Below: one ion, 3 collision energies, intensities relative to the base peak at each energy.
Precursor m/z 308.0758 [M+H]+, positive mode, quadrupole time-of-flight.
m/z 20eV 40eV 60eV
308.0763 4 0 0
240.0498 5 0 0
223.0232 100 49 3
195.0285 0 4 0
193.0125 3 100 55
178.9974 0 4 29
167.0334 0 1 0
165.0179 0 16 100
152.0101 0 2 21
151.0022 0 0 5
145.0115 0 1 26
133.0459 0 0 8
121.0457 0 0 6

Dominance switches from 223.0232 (C11H8FO2S+) to 165.0179 (C9H6FS+) across the collision energy range.
Which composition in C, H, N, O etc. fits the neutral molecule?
C15H14FNO3S
Top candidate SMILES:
COC(=O)c1sc2cccc(F)c2c1CNC(=O)C1CC1
